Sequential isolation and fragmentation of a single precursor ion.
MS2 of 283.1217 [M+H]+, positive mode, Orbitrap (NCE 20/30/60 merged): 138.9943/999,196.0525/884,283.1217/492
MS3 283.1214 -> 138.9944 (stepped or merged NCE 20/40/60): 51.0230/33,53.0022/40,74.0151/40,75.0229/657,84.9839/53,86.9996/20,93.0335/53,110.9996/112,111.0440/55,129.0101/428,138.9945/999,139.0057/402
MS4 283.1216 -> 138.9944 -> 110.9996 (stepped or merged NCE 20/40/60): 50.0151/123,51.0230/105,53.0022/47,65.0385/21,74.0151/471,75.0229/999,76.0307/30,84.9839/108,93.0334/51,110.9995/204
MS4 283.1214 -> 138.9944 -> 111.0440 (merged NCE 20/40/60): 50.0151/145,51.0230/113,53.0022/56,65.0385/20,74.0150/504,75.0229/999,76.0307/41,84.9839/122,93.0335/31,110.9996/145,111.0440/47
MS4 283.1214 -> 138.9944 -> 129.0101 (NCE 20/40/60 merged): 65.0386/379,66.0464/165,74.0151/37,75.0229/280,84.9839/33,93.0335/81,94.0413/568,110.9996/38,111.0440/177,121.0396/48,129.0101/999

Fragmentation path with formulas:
C14H20ClN2O2+ -(C7H16N2O)-> C7H4ClO+ -(CO)-> C6H4Cl+
MolecularFormula: C14H19ClN2O2. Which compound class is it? Benzenoids > Benzene and substituted derivatives > Benzoic acids and derivatives. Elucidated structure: O=C(NCCCN1CCOCC1)c1ccc(Cl)cc1. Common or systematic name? Eprobemide.
